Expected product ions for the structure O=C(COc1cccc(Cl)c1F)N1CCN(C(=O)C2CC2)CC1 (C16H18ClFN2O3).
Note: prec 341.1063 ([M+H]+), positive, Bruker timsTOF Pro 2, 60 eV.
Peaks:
68.050 100 C4H6N+
69.034 20 C4H5O+
74.016 20
75.024 26
85.053 62 C4H7NO+
85.077 38 C4H9N2+
86.062 20 C4H8NO+
87.092 24 C4H11N2+
95.030 87 C6H4F+
96.039 13
108.984 13 C6H2Cl+
128.991 18 C6H3ClF+
131.006 27 C6H5ClF+
156.998 19
159.001 35 C7H5ClFO+
159.007 10
